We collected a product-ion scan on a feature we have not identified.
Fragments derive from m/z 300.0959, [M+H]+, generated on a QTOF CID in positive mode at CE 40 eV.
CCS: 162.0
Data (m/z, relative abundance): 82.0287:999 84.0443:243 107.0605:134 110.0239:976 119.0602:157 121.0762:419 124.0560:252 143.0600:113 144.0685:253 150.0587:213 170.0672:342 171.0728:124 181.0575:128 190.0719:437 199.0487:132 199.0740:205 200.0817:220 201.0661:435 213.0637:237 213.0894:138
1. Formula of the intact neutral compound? C13H12F3N3O2
2. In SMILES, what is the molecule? Cc1cc(C(=O)Nc2ccccc2NCC(F)(F)F)on1
